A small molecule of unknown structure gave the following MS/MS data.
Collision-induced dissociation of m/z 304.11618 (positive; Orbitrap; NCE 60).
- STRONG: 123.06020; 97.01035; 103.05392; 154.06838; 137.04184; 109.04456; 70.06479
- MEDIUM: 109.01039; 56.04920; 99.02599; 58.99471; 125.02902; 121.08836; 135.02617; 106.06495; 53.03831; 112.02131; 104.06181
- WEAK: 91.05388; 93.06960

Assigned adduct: [M+H]+. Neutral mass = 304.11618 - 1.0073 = 303.1089 Da.
Accurate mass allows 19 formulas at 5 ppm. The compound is C17H18FNOS (-1.4 ppm, 9 rings plus double bonds).
Candidate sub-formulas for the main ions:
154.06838 C8H12NS+, loss of C9H7FO
137.04184 C8H9S+, loss of C9H10FNO
123.06020 C8H8F+, loss of C9H11NOS
103.05392 C8H7+, loss of C9H12FNOS
97.01035 C5H5S+, loss of C12H14FNO
Q: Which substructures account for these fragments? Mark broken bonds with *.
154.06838 *NCC1(c2ccsc2)CC1
137.04184 *CC1(c2ccsc2)CC1
123.06020 *CCc1ccccc1F
103.05392 *CCc1ccccc1*
Final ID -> O=C(CCc1ccccc1F)NCC1(c2ccsc2)CC1 | C17H18FNOS
